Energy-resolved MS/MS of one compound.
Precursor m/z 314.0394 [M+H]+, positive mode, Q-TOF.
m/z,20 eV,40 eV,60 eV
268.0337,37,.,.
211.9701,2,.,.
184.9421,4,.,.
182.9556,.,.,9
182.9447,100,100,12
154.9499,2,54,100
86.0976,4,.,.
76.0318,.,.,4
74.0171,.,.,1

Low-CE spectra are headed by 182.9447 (C7H4BrO+); high-CE spectra are headed by 154.9499 (C6H4Br+).
Fragments	268.0337 C12H15BrNO+; 182.9447 C7H4BrO+; 154.9499 C6H4Br+
Formula	C13H16BrNO3
Smiles	CC(C)CC(NC(=O)c1cccc(Br)c1)C(=O)O
